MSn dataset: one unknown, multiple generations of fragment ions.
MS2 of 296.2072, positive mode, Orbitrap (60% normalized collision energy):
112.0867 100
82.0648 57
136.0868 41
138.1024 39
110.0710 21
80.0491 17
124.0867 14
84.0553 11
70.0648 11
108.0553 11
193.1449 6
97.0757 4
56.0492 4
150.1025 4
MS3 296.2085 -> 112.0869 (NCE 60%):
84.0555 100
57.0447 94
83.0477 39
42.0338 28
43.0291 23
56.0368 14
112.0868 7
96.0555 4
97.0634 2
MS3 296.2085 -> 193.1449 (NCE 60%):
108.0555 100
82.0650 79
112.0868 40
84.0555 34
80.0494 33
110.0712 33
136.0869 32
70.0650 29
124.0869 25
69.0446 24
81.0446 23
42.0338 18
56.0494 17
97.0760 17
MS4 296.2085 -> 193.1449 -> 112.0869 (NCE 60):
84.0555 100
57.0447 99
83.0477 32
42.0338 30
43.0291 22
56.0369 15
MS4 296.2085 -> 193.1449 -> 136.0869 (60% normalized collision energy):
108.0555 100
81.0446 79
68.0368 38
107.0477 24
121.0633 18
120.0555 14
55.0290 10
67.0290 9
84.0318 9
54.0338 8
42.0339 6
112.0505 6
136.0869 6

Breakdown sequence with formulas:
C14H26N5O2+ -(C9H16N2O2)-> C5H10N3+
C14H26N5O2+ -(C4H9NO2)-> C10H17N4+ -(C5H7N)-> C5H10N3+
C14H26N5O2+ -(C4H9NO2)-> C10H17N4+ -(C3H7N)-> C7H10N3+
adduct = [M+H]+
formula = C14H25N5O2
smiles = CCn1ccnc1N1CCN(CC(=O)NCCOC)CC1
